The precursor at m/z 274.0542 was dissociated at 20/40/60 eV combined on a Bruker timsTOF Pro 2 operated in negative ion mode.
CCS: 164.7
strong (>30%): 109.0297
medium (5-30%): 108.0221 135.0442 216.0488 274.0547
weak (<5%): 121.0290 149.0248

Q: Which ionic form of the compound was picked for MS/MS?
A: [M-H]-
Q: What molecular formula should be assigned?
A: C14H13NO3S
Q: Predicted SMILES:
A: O=C(NCc1cccs1)C1COc2ccccc2O1
Q: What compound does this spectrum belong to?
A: N-[(thiophen-2-yl)methyl]-2,3-dihydro-1,4-benzodioxine-2-carboxamide
